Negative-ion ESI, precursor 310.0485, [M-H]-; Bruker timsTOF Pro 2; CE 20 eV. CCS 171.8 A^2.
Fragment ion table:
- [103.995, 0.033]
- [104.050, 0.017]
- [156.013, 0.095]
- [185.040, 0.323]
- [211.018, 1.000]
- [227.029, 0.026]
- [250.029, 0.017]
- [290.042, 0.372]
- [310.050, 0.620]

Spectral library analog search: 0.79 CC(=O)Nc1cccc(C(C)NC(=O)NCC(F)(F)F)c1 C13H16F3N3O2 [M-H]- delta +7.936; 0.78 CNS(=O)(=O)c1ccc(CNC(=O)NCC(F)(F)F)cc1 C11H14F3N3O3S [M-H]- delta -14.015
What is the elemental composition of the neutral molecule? C10H12F3N3O3S
Any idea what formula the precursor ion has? C10H11F3N3O3S-
Neutral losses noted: FH (hydrogen fluoride) to 290.042
What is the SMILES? NS(=O)(=O)c1ccc(CNC(=O)NCC(F)(F)F)cc1
Name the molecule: 1-[(4-sulfamoylphenyl)methyl]-3-(2,2,2-trifluoroethyl)urea
